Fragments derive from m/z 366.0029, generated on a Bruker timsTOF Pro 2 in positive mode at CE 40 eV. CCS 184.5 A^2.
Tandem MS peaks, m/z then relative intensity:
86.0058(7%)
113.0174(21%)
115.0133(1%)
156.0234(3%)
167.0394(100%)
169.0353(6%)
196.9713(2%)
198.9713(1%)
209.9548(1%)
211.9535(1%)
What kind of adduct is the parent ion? [M+H]+
Composition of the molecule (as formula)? C13H12BrN5OS
Structure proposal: Cc1cn2nc(NCC(=O)Nc3ccc(Br)cc3)sc2n1
